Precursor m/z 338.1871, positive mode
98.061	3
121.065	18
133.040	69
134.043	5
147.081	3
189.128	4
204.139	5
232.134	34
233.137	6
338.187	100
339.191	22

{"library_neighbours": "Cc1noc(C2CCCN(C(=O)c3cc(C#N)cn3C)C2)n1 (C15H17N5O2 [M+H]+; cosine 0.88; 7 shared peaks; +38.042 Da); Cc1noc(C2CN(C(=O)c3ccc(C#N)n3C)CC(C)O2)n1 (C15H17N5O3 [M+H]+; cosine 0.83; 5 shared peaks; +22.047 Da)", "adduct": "[M+H]+", "candidate_formulas": "C13H23N9S (+0.3 ppm), C20H23N3O2 (+2.4 ppm), C19H28ClNO2 (-3.1 ppm), C14H25F2N3O4 (-4.4 ppm), C13H28FN5S2 (+8.3 ppm); 30 CHNOPSFCl formulas within 10 ppm", "formula": "C20H23N3O2", "fragments": "232.134 C14H18NO2+; 204.139 C13H18NO+; 189.128 C13H17O+; 133.040 C7H5N2O+; 121.065 C8H9O+", "smiles": "COc1ccccc1CC1CCCN(C(=O)c2cc(C#N)cn2C)C1", "instrument": "Bruker timsTOF Pro 2", "collision_energy": "20 eV", "ccs": "184.0"}
